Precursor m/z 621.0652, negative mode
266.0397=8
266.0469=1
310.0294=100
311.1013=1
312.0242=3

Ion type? [2M-H]-. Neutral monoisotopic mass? 311.0361. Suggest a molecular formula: C14H11ClFNO4. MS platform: Bruker timsTOF Pro 2. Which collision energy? 20 eV. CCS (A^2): 234.5.
